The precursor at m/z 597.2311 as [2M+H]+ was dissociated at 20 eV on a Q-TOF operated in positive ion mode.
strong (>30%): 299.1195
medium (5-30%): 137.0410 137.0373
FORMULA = C17H15FN2O2
PRECURSOR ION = C34H31F2N4O4+
SMILES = Cc1cc(F)ccc1C(=O)N1CCNC(=O)c2ccccc21
